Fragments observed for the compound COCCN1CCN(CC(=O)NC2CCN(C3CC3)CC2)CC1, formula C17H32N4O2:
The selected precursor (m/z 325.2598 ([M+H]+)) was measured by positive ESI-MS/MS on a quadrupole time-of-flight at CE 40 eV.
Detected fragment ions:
mass = np.array([97.0768, 98.0848, 114.0921, 124.1131, 125.1088, 142.1107, 155.1183, 157.1340])
RelativeIntensity = np.array([12.4, 79.4, 23.4, 16.9, 12.6, 26.3, 7.3, 100.0])
CCS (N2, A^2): 187.8
